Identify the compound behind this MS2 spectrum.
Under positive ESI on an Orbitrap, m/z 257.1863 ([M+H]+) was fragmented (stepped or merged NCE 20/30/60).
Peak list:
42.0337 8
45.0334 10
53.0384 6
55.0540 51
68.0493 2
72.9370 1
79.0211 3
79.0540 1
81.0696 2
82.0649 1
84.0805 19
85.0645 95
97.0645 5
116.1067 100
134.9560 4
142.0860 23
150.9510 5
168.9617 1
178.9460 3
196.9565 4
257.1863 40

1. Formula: C13H24N2O3
2. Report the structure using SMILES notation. COC1CC(N(C)C(=O)NCC2CCCOC2)C1
